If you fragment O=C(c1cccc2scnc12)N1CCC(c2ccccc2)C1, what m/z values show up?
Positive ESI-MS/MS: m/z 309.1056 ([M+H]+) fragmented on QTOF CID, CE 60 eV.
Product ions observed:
High [> 30 %]: 134.0062,162.0038 | Mid [5–30 %]: 106.9955,90.0344
